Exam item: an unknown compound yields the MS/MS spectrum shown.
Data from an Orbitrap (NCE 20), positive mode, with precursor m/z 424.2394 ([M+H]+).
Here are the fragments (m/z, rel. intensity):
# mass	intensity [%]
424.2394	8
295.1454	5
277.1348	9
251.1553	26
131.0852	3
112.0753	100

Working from [M+H]+: M = 424.2394 - 1.0073 = 423.2321 Da.
Elemental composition C25H30FN3O2 (-0.2 ppm, RDBE 12), picked from 35 formulas within 5 ppm.
With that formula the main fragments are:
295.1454 C18H19N2O2+, loss of C7H12FN
277.1348 C15H18FN2O2+, loss of C10H13N
251.1553 C14H20FN2O+, loss of C11H11NO
112.0753 C6H10NO+, loss of C19H21FN2O
Here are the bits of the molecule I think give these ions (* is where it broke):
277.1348 *C(=O)N1CCC(C(=O)NCc2ccc(C)c(F)c2)CC1
251.1553 *N1CCC(C(=O)NCc2ccc(C)c(F)c2)CC1
Compound: Cc1ccc(CNC(=O)C2CCN(C(=O)NC3CC(c4ccccc4)C3)CC2)cc1F; Formula: C25H30FN3O2
